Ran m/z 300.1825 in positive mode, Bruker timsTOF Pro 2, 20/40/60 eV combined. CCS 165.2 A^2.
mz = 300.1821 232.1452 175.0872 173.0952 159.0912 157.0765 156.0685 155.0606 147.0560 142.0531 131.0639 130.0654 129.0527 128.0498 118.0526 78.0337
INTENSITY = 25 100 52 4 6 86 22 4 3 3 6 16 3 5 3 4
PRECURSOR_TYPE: [M+H]+. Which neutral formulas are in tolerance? C8H23ClFN9 (+1.1 ppm), C16H21N5O (+2.0 ppm), C13H27F2NO2S (+7.2 ppm), C11H27FN3O3P (-7.3 ppm); 17 CHNOPSFCl formulas within 10 ppm. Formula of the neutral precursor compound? C16H21N5O. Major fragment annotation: 232.1452 C13H18N3O+, 175.0872 C10H11N2O+, 157.0765 C10H9N2+. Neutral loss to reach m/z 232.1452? C3H4N2. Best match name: N-[3-(1H-imidazol-1-yl)propyl]-2-(pyrrolidin-1-yl)pyridine-3-carboxamide. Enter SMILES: O=C(NCCCn1ccnc1)c1cccnc1N1CCCC1.
